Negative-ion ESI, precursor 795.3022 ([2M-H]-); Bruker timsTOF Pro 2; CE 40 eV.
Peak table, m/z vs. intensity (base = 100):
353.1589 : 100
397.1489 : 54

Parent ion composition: C42H39F4N8O4-. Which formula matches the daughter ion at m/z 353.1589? C20H19F2N4-. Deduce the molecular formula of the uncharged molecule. C21H20F2N4O2. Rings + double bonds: 13. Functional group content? carboxylic acid; tertiary amine; benzene ring; pyridine; pyrazole. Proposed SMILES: CCN1CC(=Cc2cn(C)nc2C(F)F)c2nc3ccccc3c(C(=O)O)c2C1.
